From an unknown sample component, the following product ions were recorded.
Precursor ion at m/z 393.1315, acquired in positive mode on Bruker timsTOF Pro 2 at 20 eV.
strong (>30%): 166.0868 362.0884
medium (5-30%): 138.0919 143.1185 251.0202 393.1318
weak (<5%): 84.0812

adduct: [M+H]+
formula: C16H20ClF3N4O2
smiles: CNC(=O)C1CCCCN1C(=O)CCNc1ncc(C(F)(F)F)cc1Cl
